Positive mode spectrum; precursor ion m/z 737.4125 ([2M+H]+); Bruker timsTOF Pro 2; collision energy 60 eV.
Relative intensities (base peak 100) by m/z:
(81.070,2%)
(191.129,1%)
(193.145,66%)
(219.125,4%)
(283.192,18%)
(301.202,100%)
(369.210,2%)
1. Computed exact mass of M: 368.2024
2. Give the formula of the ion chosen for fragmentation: C36H53F4N8O4+
3. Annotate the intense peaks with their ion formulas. 301.202 C17H25N4O+, 283.192 C17H23N4+, 219.125 C11H15N4O+
4. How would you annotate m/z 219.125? C11H15N4O+
5. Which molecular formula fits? C18H26F2N4O2
6. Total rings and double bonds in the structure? 7
7. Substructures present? amide; piperidine
8. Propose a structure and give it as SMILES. O=C(C1CCC(OC(F)F)CC1)N1CCC(c2nncn2C2CC2)CC1
9. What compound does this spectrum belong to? 4-(4-cyclopropyl-4H-1,2,4-triazol-3-yl)-1-[(1r,4r)-4-(difluoromethoxy)cyclohexanecarbonyl]piperidine
